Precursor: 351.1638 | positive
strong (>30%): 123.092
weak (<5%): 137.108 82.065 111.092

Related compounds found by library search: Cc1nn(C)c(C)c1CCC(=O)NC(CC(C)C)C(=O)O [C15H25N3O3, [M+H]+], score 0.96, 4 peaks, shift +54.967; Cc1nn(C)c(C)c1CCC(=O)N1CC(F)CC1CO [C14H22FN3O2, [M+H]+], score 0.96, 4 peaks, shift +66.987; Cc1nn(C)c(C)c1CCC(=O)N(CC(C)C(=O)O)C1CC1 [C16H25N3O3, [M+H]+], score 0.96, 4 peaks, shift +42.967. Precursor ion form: [M+H]+. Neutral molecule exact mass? 350.1554. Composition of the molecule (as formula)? C17H20F2N4O2. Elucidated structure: Cc1nn(C)c(C)c1CCC(=O)NCC(=O)Nc1ccc(F)c(F)c1. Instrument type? Bruker timsTOF Pro 2. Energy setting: 60 eV. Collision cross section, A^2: 172.3.
